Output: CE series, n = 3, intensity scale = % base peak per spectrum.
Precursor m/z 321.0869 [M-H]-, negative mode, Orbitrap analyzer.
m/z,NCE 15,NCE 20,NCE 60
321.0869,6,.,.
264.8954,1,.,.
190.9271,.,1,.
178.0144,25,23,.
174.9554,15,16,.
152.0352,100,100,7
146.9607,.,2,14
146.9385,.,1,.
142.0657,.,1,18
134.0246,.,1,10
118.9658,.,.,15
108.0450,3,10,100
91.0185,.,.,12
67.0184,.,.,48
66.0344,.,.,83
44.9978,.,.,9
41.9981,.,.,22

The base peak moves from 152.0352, C7H6NO3-, at the lowest energy to 108.0450, C6H6NO-, at the highest.
Question: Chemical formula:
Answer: C18H14N2O4
Question: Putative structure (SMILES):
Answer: O=C(Nc1cc(O)cc(C(=O)O)c1)Nc1ccc2ccccc2c1
Question: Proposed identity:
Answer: FzM1.8
